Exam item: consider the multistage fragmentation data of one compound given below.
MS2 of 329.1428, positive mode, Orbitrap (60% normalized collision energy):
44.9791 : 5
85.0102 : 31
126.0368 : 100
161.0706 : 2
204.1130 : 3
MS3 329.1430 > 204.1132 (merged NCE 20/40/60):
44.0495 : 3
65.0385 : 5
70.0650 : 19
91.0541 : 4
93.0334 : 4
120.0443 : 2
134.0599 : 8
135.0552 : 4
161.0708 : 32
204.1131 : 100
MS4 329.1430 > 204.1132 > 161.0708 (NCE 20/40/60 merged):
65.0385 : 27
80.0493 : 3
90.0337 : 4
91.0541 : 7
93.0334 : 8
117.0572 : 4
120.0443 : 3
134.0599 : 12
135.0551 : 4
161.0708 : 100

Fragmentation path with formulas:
C17H21N4OS+ -(C6H7NS)-> C11H14N3O+ -(C2H5N)-> C9H9N2O+
adduct: [M+H]+
formula: C17H20N4OS
smiles: Cc1nc(C)c(CN2CCN(c3nc4ccccc4o3)CC2)s1
